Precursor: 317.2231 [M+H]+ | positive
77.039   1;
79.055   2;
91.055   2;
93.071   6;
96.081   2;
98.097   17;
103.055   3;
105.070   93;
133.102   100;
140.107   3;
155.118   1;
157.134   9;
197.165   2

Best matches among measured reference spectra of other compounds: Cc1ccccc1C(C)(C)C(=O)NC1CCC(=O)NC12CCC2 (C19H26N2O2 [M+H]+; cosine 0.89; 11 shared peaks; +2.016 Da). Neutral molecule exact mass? 316.2151. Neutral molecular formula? C19H28N2O2. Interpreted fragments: 157.134 C8H17N2O+, 133.102 C10H13+, 98.097 C6H12N+. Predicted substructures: amide, benzene ring, piperidine. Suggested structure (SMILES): C(C)(C)(C(=O)N1CCC(CNC(C)=O)CC1)c1ccccc1C. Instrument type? Bruker timsTOF Pro 2. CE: 40 eV. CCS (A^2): 172.9.
